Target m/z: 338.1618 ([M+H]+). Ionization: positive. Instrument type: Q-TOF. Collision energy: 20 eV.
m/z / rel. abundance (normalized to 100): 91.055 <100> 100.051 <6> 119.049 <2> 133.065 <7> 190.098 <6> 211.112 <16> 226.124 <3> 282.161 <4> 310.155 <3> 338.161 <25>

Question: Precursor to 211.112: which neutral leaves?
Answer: C3H5N5O
Question: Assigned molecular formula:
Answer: C18H19N5O2
Question: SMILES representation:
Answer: O=C(Cn1cnnn1)NCCc1ccc(OCc2ccccc2)cc1
